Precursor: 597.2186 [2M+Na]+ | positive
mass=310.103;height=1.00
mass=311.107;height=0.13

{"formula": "C14H16F3NO2", "instrument": "Bruker timsTOF Pro 2", "collision_energy": "40 eV", "ccs": "229.5"}
